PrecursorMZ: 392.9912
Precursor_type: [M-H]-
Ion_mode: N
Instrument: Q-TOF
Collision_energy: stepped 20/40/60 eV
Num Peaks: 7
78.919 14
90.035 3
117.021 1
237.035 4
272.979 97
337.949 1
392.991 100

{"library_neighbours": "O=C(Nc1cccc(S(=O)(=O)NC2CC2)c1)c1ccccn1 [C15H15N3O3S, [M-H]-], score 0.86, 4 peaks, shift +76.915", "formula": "C16H15BrN2O3S", "precursor_ion": "C16H14BrN2O3S-", "diagnostic_ions": "78.919 = bromide", "smiles": "O=C(Nc1cccc(S(=O)(=O)NC2CC2)c1)c1cccc(Br)c1", "name": "3-bromo-N-[3-(cyclopropylsulfamoyl)phenyl]benzamide"}
